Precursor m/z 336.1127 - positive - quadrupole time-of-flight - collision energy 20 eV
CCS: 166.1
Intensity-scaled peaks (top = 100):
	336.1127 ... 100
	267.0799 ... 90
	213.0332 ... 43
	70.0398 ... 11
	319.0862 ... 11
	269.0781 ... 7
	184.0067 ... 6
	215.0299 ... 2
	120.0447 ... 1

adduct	[M+H]+
formula	C14H17N5O3S
fragments	319.0862 C14H15N4O3S+, 267.0799 C12H15N2O3S+, 213.0332 C8H9N2O3S+, 184.0067 C7H6NO3S+, 70.0398 C2H4N3+
smiles	NC(=O)c1ccc(S(=O)(=O)N2CCC(n3cncn3)CC2)cc1
